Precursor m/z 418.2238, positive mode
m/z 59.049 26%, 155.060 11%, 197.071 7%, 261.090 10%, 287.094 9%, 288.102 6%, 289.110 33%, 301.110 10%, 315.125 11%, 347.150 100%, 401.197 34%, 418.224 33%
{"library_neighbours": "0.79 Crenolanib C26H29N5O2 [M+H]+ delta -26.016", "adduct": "[M+H]+", "formula": "C24H27N5O2", "fragments": "401.197 C24H25N4O2+; 347.150 C20H19N4O2+; 289.110 C17H13N4O+; 155.060 C10H7N2+; 59.049 C3H7O+", "neutral_losses": "H3N (ammonia) to 401.197", "class": "Aminoquinolines and derivatives", "smiles": "COCCOc1ccc2c(c1)ncn2-c1ccc2cccc(N3CCC(N)CC3)c2n1", "instrument": "Orbitrap ID-X, MSn scans merged into one pseudo-MS2", "collision_energy": "NCE 20/30/40/60 merged"}
